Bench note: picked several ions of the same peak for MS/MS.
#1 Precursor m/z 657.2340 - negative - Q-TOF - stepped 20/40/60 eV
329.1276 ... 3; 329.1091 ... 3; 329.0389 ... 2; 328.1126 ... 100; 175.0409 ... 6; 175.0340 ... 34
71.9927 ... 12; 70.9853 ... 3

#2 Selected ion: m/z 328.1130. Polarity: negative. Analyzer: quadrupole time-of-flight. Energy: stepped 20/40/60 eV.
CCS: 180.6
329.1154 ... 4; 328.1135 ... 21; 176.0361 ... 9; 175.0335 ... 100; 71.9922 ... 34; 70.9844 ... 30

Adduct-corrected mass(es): 329.1206 from 657.2340 as [2M-H]-; 329.1203 from 328.1130 as [M-H]-.
Question: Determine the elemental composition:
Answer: C17H19N3O2S
Question: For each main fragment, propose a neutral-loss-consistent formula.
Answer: from the [M-H]- precursor, 175.0335 C9H7N2S-
Question: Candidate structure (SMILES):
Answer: O=C(Nc1csnc1-c1ccccc1)NC1CCOC1C1CC1
